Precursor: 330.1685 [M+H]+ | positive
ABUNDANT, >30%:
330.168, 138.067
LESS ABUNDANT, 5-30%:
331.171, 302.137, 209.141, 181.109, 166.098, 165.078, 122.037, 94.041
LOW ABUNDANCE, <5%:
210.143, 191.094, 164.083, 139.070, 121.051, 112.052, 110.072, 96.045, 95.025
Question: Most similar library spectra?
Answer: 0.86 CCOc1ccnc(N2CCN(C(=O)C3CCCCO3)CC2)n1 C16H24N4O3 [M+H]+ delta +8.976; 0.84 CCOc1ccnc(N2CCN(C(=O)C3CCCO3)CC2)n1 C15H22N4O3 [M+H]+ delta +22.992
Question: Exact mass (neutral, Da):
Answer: 329.1600
Question: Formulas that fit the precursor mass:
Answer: C15H19N7O2 (+3.6 ppm), C12H23ClF3N5 (+5.5 ppm), C13H29Cl2N3O2 (-7.5 ppm); 37 CHNOPSFCl formulas within 10 ppm
Question: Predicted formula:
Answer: C15H19N7O2
Question: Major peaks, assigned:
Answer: 302.137 C13H16N7O2+, 209.141 C10H17N4O+, 181.109 C8H13N4O+, 166.098 C8H12N3O+, 165.078 C7H9N4O+, 138.067 C6H8N3O+, 122.037 C5H4N3O+, 94.041 C4H4N3+
Question: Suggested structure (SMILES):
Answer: CCOc1ccnc(N2CCN(C(=O)c3nccnc3N)CC2)n1
Question: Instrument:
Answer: Bruker timsTOF Pro 2
Question: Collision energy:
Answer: stepped 20/40/60 eV
